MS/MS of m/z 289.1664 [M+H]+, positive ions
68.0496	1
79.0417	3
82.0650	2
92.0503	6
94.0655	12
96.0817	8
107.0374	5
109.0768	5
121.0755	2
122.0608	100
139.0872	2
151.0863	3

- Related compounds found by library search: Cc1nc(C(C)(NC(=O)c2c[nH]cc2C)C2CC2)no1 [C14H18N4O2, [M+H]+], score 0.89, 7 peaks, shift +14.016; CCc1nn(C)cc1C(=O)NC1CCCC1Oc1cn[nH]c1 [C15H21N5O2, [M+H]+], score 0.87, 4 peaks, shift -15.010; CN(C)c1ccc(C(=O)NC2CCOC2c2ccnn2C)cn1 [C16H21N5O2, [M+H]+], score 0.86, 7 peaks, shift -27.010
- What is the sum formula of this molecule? C15H20N4O2
- formula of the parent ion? C15H21N4O2+
- Structure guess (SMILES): CCc1[nH]ccc1C(=O)NC(C)(c1noc(C)n1)C1CC1
- Instrument: Bruker timsTOF Pro 2
- Collision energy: 40 eV
- Collision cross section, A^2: 167.8
